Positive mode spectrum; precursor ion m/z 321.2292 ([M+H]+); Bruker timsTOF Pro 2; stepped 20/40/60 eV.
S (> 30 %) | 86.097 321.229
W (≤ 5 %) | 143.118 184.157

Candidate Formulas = C14H29FN4O3 (-1.4 ppm), C17H28N4O2 (+2.2 ppm), C15H33N2O3P (-3.0 ppm), C16H33ClN2O2 (-3.5 ppm), C16H32O6 (+6.4 ppm); 12 CHNOPSFCl formulas within 10 ppm
Formula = C17H28N4O2
Rdbe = 6
Smiles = CCN(CC)CC(=O)N1CCC(Oc2cccnc2N(C)C)C1
